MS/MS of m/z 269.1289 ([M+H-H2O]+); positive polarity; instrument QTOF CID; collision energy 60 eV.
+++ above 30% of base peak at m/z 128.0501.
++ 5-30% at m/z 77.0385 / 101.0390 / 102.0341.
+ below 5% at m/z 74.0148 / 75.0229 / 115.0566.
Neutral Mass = 286.1317
Precursor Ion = C16H17N2O2+
Fragments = 128.0501 C9H6N+; 102.0341 C7H4N+; 77.0385 C6H5+
Diagnostic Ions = 77.0385 = phenyl
Formula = C16H18N2O3
Rdbe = 9
Groups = amide, alcohol, benzene ring, pyridine
Smiles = O=C(NCC1(O)CCOCC1)c1nccc2ccccc12
